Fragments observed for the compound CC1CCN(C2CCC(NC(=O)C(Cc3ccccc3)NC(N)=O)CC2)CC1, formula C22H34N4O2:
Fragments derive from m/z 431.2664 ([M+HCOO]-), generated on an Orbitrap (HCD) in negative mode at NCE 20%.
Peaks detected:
m/z  intensity  Ion
41.9984  16  CNO-
44.9981  100
325.2284  4  C21H29N2O-
342.2549  35  C21H32N3O-
385.2607  27  C22H33N4O2-
